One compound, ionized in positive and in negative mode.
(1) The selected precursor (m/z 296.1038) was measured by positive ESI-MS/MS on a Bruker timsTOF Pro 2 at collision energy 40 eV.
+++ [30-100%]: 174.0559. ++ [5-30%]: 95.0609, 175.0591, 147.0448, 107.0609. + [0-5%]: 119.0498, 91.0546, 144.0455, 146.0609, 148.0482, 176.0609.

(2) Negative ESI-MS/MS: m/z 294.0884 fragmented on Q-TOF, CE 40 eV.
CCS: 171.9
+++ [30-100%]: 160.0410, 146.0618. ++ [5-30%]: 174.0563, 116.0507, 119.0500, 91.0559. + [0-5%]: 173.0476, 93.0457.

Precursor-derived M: 295.0965 from 296.1038 as [M+H]+; 295.0957 from 294.0884 as [M-H]-.
FORMULA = C16H13N3O3
FRAGMENTS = from the [M+H]+ precursor, 174.0559 C10H8NO2+, 147.0448 C9H7O2+, 107.0609 C6H7N2+, 95.0609 C5H7N2+
SMILES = Cc1ccc2c(c1)C(=O)N(CC(=O)Nc1cccnc1)C2=O
